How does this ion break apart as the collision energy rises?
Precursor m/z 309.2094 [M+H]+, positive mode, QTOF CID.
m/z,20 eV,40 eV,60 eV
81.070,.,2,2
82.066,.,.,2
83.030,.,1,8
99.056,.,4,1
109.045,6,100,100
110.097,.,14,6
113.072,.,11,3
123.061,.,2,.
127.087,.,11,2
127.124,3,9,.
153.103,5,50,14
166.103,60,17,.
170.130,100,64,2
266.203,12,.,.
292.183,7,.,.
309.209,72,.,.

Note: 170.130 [C8H16N3O+] is the top peak at low CE, replaced by 109.045 [C7H6F+] once the energy is high.
Fragments: 266.203 C15H25FN3+, 170.130 C8H16N3O+, 166.103 C10H13FN+, 153.103 C8H13N2O+, 127.087 C6H11N2O+, 113.072 C5H9N2O+, 110.097 C7H12N+, 109.045 C7H6F+
Formula: C16H25FN4O
Smiles: CN(CCN1CCC(NC(N)=O)CC1)Cc1ccc(F)cc1
